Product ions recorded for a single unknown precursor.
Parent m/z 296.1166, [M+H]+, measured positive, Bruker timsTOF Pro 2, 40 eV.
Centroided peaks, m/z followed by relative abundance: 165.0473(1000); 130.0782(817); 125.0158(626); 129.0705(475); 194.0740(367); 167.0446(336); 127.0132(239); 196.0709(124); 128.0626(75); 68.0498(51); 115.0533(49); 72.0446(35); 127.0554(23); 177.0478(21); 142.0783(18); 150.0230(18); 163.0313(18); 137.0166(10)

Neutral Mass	295.1088
Precursor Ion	C14H19ClN3O2+
Fragments	165.0473 C10H10Cl+; 130.0782 C10H10+; 125.0158 C7H6Cl+
Diagnostic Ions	125.0158 = chlorobenzyl
Formula	C14H18ClN3O2
Rdbe	7
Groups	amide; tertiary amine; urea; benzene ring; pyrrolidine; aryl chloride
Smiles	N1(CCC(=O)NC(N)=O)CCCC1c1ccc(Cl)cc1
